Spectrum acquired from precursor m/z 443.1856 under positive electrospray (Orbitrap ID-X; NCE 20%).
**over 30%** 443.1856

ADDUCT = [M+H]+
CANDIDATE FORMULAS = C13H27F5N6O3S (-0.5 ppm), C21H26N6O3S (-0.9 ppm), C26H28F2O2S (+1.2 ppm), C22H32Cl2N2O3 (-1.5 ppm), C16H26F4N6O2S (+2.1 ppm); 100 CHNOPSFCl formulas within 5 ppm
FORMULA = C21H26N6O3S
RDBE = 12
